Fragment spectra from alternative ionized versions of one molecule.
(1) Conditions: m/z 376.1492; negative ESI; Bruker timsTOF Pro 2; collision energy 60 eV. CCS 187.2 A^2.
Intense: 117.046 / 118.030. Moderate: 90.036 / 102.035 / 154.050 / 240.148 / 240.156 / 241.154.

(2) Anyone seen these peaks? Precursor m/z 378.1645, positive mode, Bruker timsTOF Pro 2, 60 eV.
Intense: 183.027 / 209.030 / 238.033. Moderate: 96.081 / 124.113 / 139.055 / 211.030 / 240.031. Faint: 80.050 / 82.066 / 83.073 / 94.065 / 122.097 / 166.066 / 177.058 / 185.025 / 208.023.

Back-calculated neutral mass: 377.1565 from 376.1492 as [M-H]-, 377.1572 from 378.1645 as [M+H]+.
- Determine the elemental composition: C22H23N3OS
- Assign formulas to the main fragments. from the [M+H]+ precursor, 238.033 C14H8NOS+, 209.030 C13H7NS+, 183.027 C12H7S+, 124.113 C8H14N+, 96.081 C6H10N+
- Assigned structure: N#Cc1ccccc1Sc1ccccc1C(=O)NC1CCN2CCCCC12
